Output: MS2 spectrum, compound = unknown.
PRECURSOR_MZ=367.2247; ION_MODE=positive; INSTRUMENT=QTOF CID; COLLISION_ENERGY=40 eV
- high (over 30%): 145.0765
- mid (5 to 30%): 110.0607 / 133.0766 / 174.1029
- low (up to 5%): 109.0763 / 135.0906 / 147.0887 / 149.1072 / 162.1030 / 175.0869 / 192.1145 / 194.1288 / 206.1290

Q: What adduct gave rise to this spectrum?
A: [M+H]+
Q: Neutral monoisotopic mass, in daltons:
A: 366.2168
Q: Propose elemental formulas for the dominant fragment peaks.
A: 206.1290 C11H16N3O+, 174.1029 C10H12N3+, 145.0765 C9H9N2+, 133.0766 C8H9N2+, 110.0607 C6H8NO+
Q: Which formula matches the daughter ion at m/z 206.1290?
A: C11H16N3O+
Q: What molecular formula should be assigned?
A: C20H26N6O
Q: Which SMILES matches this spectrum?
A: Cc1c(C2C(CNCc3nc4ccccc4n3C)CC(=O)N2C)cnn1C
